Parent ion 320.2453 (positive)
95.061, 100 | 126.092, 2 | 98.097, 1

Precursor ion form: [M+H]+
Neutral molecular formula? C17H29N5O
What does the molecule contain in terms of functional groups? tertiary amine, urea, pyrazole
Q: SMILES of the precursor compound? n1(C)cc(CN2CCCN(C(=O)N(C)C3CCCC3)CC2)cn1
Which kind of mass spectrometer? Bruker timsTOF Pro 2
Energy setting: 40 eV
Collision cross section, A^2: 179.8
